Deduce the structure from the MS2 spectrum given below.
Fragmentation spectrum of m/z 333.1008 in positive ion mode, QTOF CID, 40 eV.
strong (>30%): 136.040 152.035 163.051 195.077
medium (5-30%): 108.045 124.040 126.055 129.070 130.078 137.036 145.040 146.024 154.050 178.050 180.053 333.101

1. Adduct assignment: [M+H]+
2. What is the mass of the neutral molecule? 332.0928
3. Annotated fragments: 195.077 C9H11N2O3+; 163.051 C8H7N2O2+; 152.035 C7H6NO3+; 136.040 C7H6NO2+; 108.045 C6H6NO+
4. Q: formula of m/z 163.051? C8H7N2O2+
5. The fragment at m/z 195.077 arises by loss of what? C8H7Cl
6. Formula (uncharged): C17H17ClN2O3
7. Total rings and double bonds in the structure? 10
8. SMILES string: N(C(=O)c1c[nH]c(=O)cc1OC)C1CC(c2cccc(Cl)c2)C1
9. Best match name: 4-methoxy-6-oxo-N-[(1r,3r)-3-(3-chlorophenyl)cyclobutyl]-1,6-dihydropyridine-3-carboxamide
